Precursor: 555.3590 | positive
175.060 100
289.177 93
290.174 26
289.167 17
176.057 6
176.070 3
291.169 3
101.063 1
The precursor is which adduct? [2M+Na]+
Give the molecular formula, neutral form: C12H22N6O
Give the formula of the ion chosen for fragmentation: C24H44N12NaO2+
List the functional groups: tertiary amine, urea, piperazine
Identified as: N-[(4-ethyl-4H-1,2,4-triazol-3-yl)methyl]-2,4-dimethylpiperazine-1-carboxamide
Structure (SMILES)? CN1CCN(C(=O)NCc2nncn2CC)C(C)C1
Instrument: Bruker timsTOF Pro 2
Which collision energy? 40 eV
Collision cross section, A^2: 242.9
